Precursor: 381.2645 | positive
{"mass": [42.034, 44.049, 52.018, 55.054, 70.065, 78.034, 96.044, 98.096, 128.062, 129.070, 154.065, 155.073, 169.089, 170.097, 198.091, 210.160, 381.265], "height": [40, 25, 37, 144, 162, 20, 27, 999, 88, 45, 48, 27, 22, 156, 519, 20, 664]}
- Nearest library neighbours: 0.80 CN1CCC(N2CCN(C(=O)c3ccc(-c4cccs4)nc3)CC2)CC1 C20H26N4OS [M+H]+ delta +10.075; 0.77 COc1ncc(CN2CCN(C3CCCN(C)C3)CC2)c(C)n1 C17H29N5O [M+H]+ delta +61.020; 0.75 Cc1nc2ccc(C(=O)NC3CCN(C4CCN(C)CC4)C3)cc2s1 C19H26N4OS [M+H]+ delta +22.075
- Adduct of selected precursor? [M+H]+
- Mass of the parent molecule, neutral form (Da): 380.2576
- Neutral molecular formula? C23H32N4O
- Formula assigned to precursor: C23H33N4O+
- In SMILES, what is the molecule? Cc1ccc(-c2cc(C(=O)N3CCN(C4CCN(C)CC4)CC3)n(C)c2)cc1
- What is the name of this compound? 1-[1-METHYL-4-(4-METHYLPHENYL)-1H-PYRROLE-2-CARBONYL]-4-(1-METHYLPIPERIDIN-4-YL)PIPERAZINE
- Instrument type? Orbitrap ID-X, MSn scans merged into one pseudo-MS2
- CE: merged NCE 20/30/40/60
